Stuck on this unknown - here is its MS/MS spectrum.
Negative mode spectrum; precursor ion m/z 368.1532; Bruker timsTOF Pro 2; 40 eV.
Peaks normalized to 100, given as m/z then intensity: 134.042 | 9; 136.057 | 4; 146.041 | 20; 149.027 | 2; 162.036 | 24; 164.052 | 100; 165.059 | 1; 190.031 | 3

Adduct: [M-H]-
Neutral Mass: 369.1601
Precursor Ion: C19H19FN5O2-
Fragments: 164.052 C9H7FNO-, 162.036 C9H5FNO-, 146.041 C9H5FN-
Formula: C19H20FN5O2
Smiles: O=C1CC(C(=O)NC2CCCN(c3cccnn3)C2)c2ccc(F)cc2N1
